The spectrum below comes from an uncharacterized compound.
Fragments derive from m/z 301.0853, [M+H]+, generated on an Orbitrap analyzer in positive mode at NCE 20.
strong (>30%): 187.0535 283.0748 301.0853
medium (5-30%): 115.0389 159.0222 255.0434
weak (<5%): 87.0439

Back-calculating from [M+H]+, 301.0853 - 1.0073 yields a neutral mass of 300.0780 Da.
26 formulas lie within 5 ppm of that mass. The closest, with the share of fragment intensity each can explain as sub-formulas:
C12H16N2O5S +0.1 ppm, 100%
C10H10F2N6O3 -0.7 ppm, 100%
C10H18F2N2O2S2 +0.8 ppm, 100%
C11H18ClFO6 +1.4 ppm, 100%
C7H17ClN6O3S +3.0 ppm, 75%
Fragment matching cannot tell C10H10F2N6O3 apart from C12H16N2O5S; the correct formula is C12H16N2O5S (+0.1 ppm, RDBE 6).
Main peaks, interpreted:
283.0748 C12H15N2O4S+, loss of water (H2O)
255.0434 C10H11N2O4S+, loss of ethanol (C2H6O)
187.0535 C7H11N2O2S+, loss of C5H6O3
159.0222 C5H7N2O2S+, loss of C7H10O3
115.0389 C5H7O3+, loss of C7H10N2O2S
87.0439 C4H7O2+, loss of C8H10N2O3S
Fragment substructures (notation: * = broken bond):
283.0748 *C(=O)CCCC(=O)Nc1nc(C)c(C(=O)OCC)s1
255.0434 *C(=O)c1sc(NC(=O)CCCC(=O)O)nc1C
187.0535 *Nc1nc(C)c(C(=O)OCC)s1
159.0222 *Nc1nc(C)c(C(=O)O*)s1
The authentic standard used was 5-{[5-(ethoxycarbonyl)-4-methyl-1,3-thiazol-2-yl]amino}-5-oxopentanoic acid, C12H16N2O5S, SMILES C(CC(=O)O)CC(=O)Nc1nc(C)c(C(=O)OCC)s1.
